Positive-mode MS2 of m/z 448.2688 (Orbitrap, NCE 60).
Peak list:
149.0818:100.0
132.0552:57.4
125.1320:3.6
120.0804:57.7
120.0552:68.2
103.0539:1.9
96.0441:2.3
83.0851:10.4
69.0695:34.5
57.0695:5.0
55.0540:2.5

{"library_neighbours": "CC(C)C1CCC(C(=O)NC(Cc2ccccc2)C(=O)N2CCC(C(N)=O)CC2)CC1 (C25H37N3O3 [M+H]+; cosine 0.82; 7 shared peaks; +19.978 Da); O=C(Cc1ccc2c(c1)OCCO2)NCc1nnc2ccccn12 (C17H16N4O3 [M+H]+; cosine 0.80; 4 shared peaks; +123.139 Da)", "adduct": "[M+H]+", "formula": "C26H33N5O2", "diagnostic_ions": "120.0804 = phenylalanine immonium; 57.0695 = butyl cation", "smiles": "CC(C)C1CCC(C(=O)NC(Cc2ccccc2)C(=O)NCc2nnc3ccccn23)CC1"}
